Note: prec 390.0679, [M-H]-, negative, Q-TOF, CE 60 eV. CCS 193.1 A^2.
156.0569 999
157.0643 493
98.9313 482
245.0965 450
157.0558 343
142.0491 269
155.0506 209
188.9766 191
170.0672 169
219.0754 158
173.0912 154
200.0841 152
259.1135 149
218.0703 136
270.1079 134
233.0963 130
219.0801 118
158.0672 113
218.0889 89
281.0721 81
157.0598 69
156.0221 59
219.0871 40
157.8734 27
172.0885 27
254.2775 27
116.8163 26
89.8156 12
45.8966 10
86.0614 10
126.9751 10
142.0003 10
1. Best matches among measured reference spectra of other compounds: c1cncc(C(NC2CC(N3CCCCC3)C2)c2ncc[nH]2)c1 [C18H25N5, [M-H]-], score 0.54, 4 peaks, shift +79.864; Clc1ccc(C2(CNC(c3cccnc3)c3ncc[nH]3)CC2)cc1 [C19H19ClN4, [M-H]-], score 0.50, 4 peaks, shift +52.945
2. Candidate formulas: C18H18ClN3O3S (-1.4 ppm), C9H18ClF4N3O7 (-4.5 ppm), C13H18FN5O4S2 (-8.3 ppm); 174 CHNOPSFCl formulas within 10 ppm
3. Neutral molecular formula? C18H18ClN3O3S
4. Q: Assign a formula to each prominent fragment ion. 270.1079 C15H16N3S-; 188.9766 C8HN2O2S-; 156.0569 C9H6N3-
5. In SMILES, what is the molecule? Cc1cccc(S(=O)(=O)Nc2ccc3[nH]c(C4CCCO4)nc3c2)c1Cl
6. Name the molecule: 2-chloro-3-methyl-N-[2-(oxolan-2-yl)-1H-1,3-benzodiazol-5-yl]benzene-1-sulfonamide
